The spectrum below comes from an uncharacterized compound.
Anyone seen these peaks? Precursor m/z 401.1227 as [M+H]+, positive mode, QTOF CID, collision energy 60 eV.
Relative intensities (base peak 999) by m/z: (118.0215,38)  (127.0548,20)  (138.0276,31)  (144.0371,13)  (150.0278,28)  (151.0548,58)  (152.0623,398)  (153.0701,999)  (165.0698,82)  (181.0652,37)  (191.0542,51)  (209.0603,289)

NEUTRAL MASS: 400.1147
FRAGMENTS: 209.0603 C14H9O2+, 165.0698 C13H9+, 153.0701 C12H9+
FORMULA: C20H15F3N4O2
RDBE: 14
GROUPS: amide; benzene ring; furan; trifluoromethyl
SMILES: Cc1c(C(=O)N2CCn3c(nnc3C(F)(F)F)C2)oc2c1ccc1ccccc12
